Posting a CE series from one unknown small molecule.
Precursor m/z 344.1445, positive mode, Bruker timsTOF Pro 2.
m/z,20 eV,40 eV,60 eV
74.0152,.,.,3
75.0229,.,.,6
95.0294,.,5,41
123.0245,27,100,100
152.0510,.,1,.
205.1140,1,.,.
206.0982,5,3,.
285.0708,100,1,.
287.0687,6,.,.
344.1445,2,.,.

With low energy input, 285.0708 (C12H14FN2O3S+) is the prominent product ion; with high energy input, 123.0245 (C7H4FO+) is.
adduct: [M+H]+
fragments: 285.0708 C12H14FN2O3S+; 123.0245 C7H4FO+; 95.0294 C6H4F+
formula: C15H22FN3O3S
smiles: CCN(C)S(=O)(=O)NC1CCN(C(=O)c2ccccc2F)CC1
